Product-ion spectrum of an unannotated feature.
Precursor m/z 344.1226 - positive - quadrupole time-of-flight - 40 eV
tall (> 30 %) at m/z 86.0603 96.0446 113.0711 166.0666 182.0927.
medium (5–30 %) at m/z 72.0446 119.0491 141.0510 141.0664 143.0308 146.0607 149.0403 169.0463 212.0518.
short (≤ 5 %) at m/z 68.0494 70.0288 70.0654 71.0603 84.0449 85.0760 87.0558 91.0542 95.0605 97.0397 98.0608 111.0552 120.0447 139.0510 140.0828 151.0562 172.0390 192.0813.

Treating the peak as [M+H]+ leaves a neutral of 344.1226 - 1.0073 = 343.1153 Da.
Of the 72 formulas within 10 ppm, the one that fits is C15H16F3N3O3 (+2.8 ppm, RDBE 8).
Working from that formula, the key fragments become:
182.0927 C8H12N3O2+, loss of C7H5F3O
166.0666 C9H9FNO+, loss of C6H8F2N2O2
141.0664 C6H9N2O2+, loss of C9H8F3NO
113.0711 C5H9N2O+, loss of C10H8F3NO2
96.0446 C5H6NO+, loss of C10H11F3N2O2
Cleavage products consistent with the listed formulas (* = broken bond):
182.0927 *CCNC(=O)Nc1c(C)noc1C
141.0664 *C(=O)Nc1c(C)noc1C
113.0711 *Nc1c(C)noc1C
96.0446 *c1c(C)noc1C
These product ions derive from c1ccc(OCCNC(=O)Nc2c(C)noc2C)c(C(F)(F)F)c1, molecular formula C15H16F3N3O3.
